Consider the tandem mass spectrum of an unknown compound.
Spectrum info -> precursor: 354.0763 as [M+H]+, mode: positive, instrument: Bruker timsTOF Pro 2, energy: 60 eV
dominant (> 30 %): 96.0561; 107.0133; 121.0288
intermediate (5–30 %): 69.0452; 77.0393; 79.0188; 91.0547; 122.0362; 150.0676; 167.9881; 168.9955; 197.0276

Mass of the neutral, [M+H]+ basis: 354.0763 - 1.0073 = 353.0690 Da
Mass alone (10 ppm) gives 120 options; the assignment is C14H15N3O6S, error +2.5 ppm, RDBE 9.
Fragments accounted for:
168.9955 C7H5O3S+, loss of C7H11N3O3
122.0362 C5H4N3O+, loss of C9H12O5S
121.0288 C7H5O2+, loss of C7H11N3O4S
107.0133 C6H3O2+, loss of C8H13N3O4S
96.0561 C4H6N3+, loss of C10H10O6S
77.0393 C6H5+, loss of C8H11N3O6S; phenyl
69.0452 C3H5N2+, loss of C11H11NO6S
Q: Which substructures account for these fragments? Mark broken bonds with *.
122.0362 *Nc1cnn(C)c1C(*)=O
96.0561 *Nc1cnn(C)c1*
Compound: Cn1ncc(NS(=O)(=O)c2ccc3c(c2)OCCCO3)c1C(=O)O; Formula: C14H15N3O6S
